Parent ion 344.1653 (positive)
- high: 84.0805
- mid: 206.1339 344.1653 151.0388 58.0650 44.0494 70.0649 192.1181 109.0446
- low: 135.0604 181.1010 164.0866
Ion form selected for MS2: [M+H]+
Q: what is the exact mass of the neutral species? 343.1584
Formula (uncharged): C20H22FNO3
Deduced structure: CN1CCC(c2ccc(F)cc2)C(COc2ccc3c(c2)OCO3)C1
Chemical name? N-Methylparoxetine
Instrument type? Orbitrap ID-X
Energy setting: NCE 45
